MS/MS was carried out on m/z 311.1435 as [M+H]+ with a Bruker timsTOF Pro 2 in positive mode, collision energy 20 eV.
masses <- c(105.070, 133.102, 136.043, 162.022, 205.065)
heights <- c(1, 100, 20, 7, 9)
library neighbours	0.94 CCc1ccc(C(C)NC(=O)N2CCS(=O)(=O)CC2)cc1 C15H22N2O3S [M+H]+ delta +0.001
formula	C15H22N2O3S
smiles	Cc1ccc(C)c(C(C)NC(=O)N2CCS(=O)(=O)CC2)c1
name	N-[1-(2,5-dimethylphenyl)ethyl]-1,1-dioxo-1lambda6-thiomorpholine-4-carboxamide
